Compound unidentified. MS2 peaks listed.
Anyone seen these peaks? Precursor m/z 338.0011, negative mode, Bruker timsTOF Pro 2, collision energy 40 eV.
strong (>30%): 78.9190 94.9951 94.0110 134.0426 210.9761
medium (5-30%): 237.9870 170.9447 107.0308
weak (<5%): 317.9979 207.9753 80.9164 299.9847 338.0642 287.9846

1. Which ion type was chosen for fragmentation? [M-H]-
2. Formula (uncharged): C12H13BrF3NO2
3. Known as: N-{2-[(5-bromo-2-fluorophenyl)methyl]-3-hydroxypropyl}-2,2-difluoroacetamide
4. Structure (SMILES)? O=C(NCC(CO)Cc1cc(Br)ccc1F)C(F)F
